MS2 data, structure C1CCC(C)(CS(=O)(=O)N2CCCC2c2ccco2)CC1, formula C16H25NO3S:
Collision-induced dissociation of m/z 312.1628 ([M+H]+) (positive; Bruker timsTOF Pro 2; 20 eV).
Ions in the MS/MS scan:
Peak m/z,INTENSITY,Annotation
312.163,71,C16H26NO3S+
138.092,1000,C8H12NO+
121.065,952,C8H9O+
111.117,473,C8H15+
109.066,35,C7H9O+
103.055,132,C8H7+
95.049,90,C6H7O+
93.070,120,C7H9+
91.055,36,C7H7+
77.039,29,C6H5+
70.065,29,C4H8N+
69.070,201,C5H9+
CCS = 168.3
